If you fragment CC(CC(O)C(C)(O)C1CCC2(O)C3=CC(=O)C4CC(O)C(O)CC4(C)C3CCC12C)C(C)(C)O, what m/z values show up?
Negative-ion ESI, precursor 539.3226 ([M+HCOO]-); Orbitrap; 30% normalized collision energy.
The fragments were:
44.998:442 173.118:999[C9H17O3-] 319.190:335[C19H27O4-] 493.315:689[C28H45O7-]
